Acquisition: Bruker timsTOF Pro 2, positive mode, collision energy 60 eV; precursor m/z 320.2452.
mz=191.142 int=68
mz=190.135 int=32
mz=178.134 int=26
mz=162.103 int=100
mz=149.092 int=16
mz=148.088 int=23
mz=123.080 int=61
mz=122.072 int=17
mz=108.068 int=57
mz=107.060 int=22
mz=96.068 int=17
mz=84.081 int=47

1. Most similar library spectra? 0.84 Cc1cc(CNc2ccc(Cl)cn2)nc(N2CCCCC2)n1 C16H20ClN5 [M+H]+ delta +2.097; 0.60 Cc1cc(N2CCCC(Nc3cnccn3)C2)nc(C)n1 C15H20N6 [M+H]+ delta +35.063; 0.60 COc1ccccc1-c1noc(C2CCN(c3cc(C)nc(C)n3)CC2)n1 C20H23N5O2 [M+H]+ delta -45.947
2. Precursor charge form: [M+H]+
3. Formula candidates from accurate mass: C14H30FN5O2 (-1.3 ppm), C17H29N5O (+2.2 ppm), C15H34N3O2P (-2.9 ppm), C16H33NO5 (+6.4 ppm), C14H33N5OS (-8.3 ppm); 7 CHNOPSFCl formulas within 10 ppm
4. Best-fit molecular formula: C17H29N5O
5. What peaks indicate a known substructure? 84.081 = tetrahydropyridinium (piperidine type)
6. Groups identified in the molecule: amide; secondary amine; piperidine; pyrimidine
7. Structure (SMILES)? Cc1cc(CNC(C(N)=O)C(C)(C)C)nc(N2CCCCC2)n1
